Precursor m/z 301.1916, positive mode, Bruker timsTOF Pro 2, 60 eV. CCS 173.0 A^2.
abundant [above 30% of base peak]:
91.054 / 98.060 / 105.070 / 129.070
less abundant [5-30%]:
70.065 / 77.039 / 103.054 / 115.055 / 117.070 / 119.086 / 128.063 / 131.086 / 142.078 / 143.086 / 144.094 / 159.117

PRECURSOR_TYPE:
[M+H]+
Fragmentation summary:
129.070 C10H9+; 105.070 C8H9+; 98.060 C5H8NO+
Fragment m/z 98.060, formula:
C5H8NO+
Formula:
C18H24N2O2
Give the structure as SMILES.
Cc1ccc2c(c1)CN(C(=O)CN1CCCC1=O)C(C)(C)C2
